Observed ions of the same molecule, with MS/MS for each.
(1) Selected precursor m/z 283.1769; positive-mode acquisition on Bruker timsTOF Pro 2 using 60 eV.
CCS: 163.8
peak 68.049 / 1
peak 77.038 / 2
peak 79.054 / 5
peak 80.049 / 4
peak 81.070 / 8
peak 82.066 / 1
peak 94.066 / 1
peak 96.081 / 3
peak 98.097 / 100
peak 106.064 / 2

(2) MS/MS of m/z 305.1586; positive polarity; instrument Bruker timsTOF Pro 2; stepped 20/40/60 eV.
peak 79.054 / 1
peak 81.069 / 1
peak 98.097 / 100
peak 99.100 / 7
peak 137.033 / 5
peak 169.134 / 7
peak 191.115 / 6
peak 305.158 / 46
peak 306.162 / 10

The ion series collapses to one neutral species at 282.1696 from 283.1769 as [M+H]+; 282.1694 from 305.1586 as [M+Na]+.
{"formula": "C13H22N4O3", "fragments": "from the [M+H]+ precursor, 98.097 C6H12N+, 96.081 C6H10N+, 81.070 C6H9+, 80.049 C5H6N+, 79.054 C6H7+", "smiles": "c1(COC)nc(C2CCCCCN2C(=O)NCC)no1"}
